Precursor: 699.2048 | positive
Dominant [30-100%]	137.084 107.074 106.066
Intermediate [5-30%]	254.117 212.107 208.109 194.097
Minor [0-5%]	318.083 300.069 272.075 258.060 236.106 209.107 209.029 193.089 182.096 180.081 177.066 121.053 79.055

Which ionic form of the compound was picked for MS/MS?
[2M+H]+
Write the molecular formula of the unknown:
C17H19NO5S
Structure, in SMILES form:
COCc1cccc(NS(=O)(=O)c2ccc(CCC(=O)O)cc2)c1
Instrument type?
Bruker timsTOF Pro 2
Energy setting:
60 eV
Collision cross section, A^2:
239.4
